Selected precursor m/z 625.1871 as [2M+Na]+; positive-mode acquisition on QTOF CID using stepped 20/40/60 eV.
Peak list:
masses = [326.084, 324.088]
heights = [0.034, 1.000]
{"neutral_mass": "301.0984", "formula": "C13H19NO5S"}
